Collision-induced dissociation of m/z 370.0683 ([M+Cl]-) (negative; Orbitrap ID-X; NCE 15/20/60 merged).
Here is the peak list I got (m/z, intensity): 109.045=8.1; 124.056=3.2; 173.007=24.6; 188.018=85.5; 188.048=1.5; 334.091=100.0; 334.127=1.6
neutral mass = 335.0991
precursor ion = C17H18ClFNO3S-
fragments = 334.091 C17H17FNO3S-; 188.018 C10H6NOS-; 109.045 C7H6F-
neutral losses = ClH (hydrogen chloride) to 334.091
formula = C17H18FNO3S
rdbe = 9
groups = alcohol, sulfonamide, benzene ring, aryl fluoride
smiles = Cc1cc(F)ccc1S(=O)(=O)NCC1(O)Cc2ccccc2C1
